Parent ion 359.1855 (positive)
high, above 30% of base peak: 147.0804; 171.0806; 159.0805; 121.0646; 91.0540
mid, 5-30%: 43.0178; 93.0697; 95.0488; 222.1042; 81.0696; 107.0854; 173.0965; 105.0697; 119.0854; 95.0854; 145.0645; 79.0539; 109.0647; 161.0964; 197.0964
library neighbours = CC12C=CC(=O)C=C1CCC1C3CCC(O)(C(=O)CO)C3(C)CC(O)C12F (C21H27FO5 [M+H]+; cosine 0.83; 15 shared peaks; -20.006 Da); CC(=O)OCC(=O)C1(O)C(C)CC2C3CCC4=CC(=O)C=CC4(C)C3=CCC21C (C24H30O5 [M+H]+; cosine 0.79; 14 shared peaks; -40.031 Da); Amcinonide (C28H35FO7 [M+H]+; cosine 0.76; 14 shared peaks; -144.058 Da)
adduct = [M+H]+
candidate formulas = C21H26O5 (+0.6 ppm), C16H29F3O3S (-2.0 ppm), C14H24ClFN8 (-4.0 ppm); 28 CHNOPSFCl formulas within 5 ppm
formula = C21H26O5
class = Steroids and steroid derivatives / Hydroxysteroids
name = prednisone
smiles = CC12C=CC(=O)C=C1CCC1C2C(=O)CC2(C)C1CCC2(O)C(=O)CO
instrument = Orbitrap ID-X
collision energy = NCE 60
